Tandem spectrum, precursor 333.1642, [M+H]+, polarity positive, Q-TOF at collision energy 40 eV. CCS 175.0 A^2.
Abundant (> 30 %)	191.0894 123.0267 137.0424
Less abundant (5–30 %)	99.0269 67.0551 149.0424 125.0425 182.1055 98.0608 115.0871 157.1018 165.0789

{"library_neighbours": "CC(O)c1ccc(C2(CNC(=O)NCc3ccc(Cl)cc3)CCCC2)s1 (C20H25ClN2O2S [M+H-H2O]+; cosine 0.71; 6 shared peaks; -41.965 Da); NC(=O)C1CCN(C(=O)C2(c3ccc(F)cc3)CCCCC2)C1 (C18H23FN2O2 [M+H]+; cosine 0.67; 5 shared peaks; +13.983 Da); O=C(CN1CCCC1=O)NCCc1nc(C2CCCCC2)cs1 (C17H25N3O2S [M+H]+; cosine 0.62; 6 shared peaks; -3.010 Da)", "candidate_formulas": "C18H24N2O2S (+3.2 ppm), C10H20F4N6O2 (-4.4 ppm), C12H27Cl2FN4O (+7.0 ppm), C19H25O3P (+8.4 ppm); 51 CHNOPSFCl formulas within 10 ppm", "formula": "C18H24N2O2S", "precursor_ion": "C18H25N2O2S+", "fragments": "191.0894 C12H15S+; 137.0424 C8H9S+; 123.0267 C7H7S+; 99.0269 C5H7S+; 67.0551 C5H7+", "rdbe": "8", "smiles": "Cc1ccc(SC2(C(=O)NC3CCC(=O)NC3)CCCC2)cc1"}
